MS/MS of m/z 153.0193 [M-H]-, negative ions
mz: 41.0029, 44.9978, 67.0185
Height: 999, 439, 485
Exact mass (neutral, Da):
154.0266
What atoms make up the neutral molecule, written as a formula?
C7H6O4
Can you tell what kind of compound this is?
Benzenoids > Benzene and substituted derivatives > Benzoic acids and derivatives
List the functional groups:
carboxylic acid, phenol, benzene ring
Which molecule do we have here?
3,5-DIHYDROXYBENZOIC ACID
Structure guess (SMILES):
O=C(O)c1cc(O)cc(O)c1
Which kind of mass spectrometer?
Orbitrap ID-X
Which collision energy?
NCE 60%
